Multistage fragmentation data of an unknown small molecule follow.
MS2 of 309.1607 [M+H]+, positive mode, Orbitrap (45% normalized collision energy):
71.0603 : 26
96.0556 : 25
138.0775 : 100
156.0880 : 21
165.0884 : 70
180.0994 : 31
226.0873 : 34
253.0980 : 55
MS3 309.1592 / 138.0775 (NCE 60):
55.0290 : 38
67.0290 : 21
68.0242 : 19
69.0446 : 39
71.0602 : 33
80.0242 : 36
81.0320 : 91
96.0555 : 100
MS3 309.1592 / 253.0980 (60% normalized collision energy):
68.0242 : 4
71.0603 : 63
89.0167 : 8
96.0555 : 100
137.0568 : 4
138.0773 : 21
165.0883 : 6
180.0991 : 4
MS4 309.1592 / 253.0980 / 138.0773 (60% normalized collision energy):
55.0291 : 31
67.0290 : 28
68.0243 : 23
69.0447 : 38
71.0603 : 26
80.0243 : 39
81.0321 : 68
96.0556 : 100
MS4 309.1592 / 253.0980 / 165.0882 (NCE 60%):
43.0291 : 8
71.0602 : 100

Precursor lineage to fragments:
C12H21N8S+, minus C7H13N3S gives C5H8N5+
C12H21N8S+, minus C4H8 gives C8H13N8S+, minus C3H5N3S gives C5H8N5+
1. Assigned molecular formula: C12H20N8S
2. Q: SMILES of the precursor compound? CCC(C)Nc1nc(N(C)C)nc(-n2cnc(SC)n2)n1
3. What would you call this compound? N4-(BUTAN-2-YL)-N2,N2-DIMETHYL-6-[3-(METHYLSULFANYL)-1H-1,2,4-TRIAZOL-1-YL]-1,3,5-TRIAZINE-2,4-DIAMINE
